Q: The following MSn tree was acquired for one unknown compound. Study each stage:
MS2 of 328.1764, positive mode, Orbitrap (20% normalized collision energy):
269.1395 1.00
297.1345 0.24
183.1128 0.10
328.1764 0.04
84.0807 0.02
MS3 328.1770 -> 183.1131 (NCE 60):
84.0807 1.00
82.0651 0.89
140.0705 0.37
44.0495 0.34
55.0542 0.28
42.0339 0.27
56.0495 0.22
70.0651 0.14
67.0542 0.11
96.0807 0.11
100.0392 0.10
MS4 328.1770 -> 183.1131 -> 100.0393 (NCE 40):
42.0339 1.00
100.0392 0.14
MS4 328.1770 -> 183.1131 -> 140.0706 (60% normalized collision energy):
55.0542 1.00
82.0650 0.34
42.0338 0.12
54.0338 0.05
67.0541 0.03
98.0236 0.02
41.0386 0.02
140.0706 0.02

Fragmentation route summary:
C17H22N5O2+ -(C8H7N3)-> C9H15N2O2+ -(C2H5N)-> C7H10NO2+
Q: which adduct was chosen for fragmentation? [M+H]+. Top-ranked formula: C17H21N5O2. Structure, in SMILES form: CNC(=O)C1CCCCN1C(=O)Cn1cnc(-c2ccccc2)n1.
